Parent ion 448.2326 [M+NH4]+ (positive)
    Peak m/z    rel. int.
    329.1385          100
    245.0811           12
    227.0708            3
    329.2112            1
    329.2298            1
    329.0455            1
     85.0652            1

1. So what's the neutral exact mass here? 430.1992
2. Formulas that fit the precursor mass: C25H29ClF2N2 (+0.1 ppm), C24H30O7 (-0.9 ppm), C21H30N6S2 (+3.3 ppm), C17H36ClFN4OS2 (-3.6 ppm); 69 CHNOPSFCl formulas within 5 ppm
3. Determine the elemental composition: C24H30O7
4. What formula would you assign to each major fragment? 329.1385 C19H21O5+; 245.0811 C14H13O4+
5. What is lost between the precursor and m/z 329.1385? C5H13NO2
6. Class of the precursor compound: Pyranocoumarins
7. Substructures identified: ester; benzene ring
8. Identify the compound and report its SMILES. CC(C)CC(=O)OC1c2c(ccc3ccc(=O)oc23)OC(C)(C)C1OC(=O)CC(C)C
9. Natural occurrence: Glehnia littoralis
10. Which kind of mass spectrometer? Orbitrap ID-X
11. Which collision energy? 15% (normalized)
